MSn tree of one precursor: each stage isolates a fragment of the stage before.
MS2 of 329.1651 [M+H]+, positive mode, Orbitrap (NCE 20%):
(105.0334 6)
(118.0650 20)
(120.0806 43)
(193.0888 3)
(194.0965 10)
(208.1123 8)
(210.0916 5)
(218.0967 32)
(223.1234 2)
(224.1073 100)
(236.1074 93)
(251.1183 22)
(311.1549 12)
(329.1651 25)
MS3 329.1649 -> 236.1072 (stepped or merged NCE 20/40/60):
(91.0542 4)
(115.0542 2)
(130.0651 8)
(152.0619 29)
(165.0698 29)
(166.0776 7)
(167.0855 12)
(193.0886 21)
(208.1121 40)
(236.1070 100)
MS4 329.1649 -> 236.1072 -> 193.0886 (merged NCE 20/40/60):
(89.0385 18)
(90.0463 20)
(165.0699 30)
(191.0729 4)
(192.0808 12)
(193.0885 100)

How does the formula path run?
C22H21N2O+ -(C6H7N)-> C16H14NO+ -(C2H3O)-> C14H11N+
Formula: C22H20N2O
Smiles: N1(c2ccccc2)CCN(c2ccccc2)C1C(=O)c1ccccc1
Name: (1,3-Diphenyl-2-imidazolidinyl)(phenyl)methanone
